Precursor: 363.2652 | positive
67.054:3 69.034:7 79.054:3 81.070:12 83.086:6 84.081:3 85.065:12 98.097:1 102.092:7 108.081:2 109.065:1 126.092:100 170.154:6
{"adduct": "[M+H]+", "neutral_mass": "362.2569", "formula": "C21H34N2O3", "groups": "amide", "smiles": "O=C(NC1CCC(C(=O)N(CC2CCCO2)C2CCCC2)CC1)C1CC1", "instrument": "Bruker timsTOF Pro 2", "collision_energy": "60 eV", "ccs": "192.7"}
